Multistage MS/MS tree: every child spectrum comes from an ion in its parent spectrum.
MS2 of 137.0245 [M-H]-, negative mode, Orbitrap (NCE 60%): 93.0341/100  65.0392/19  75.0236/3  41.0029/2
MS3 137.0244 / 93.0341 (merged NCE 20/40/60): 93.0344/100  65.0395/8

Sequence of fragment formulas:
C7H5O3-, minus CO2 gives C6H5O-
Formula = C7H6O3
Np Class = Shikimates and Phenylpropanoids > Phenolic acids (C6-C1) > Simple phenolic acids
Name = 4-HYDROXYBENZOIC ACID
Smiles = O=C(O)c1ccc(O)cc1
